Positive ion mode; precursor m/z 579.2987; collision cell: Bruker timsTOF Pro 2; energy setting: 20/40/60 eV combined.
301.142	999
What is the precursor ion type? [2M+Na]+. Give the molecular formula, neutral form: C17H18N4. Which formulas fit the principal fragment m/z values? 301.142 C17H18N4Na+.
